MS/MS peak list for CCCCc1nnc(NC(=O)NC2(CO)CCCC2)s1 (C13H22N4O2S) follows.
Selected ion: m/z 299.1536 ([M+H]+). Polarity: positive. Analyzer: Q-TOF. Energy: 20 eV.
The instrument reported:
large (above 30% of base peak): m/z 158.0754 [C6H12N3S+], 184.0547 [C7H10N3OS+]
medium (5-30%): m/z 116.1073 [C6H14NO+], 299.1549 [C13H23N4O2S+]
